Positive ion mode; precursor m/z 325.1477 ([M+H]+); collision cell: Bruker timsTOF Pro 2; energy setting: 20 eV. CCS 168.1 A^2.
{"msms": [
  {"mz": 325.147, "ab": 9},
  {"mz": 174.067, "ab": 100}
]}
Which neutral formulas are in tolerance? C10H24N6O2S2 (+0.6 ppm), C10H16N10O3 (-0.8 ppm), C15H18F2N4O2 (+2.0 ppm), C19H26Cl2 (-2.3 ppm); 42 CHNOPSFCl formulas within 10 ppm. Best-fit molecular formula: C15H18F2N4O2. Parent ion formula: C15H19F2N4O2+. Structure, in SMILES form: Cn1ncc(C(=O)N2CCC(F)(F)C(CO)C2)c1-n1cccc1. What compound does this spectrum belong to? {4,4-difluoro-1-[1-methyl-5-(1H-pyrrol-1-yl)-1H-pyrazole-4-carbonyl]piperidin-3-yl}methanol.
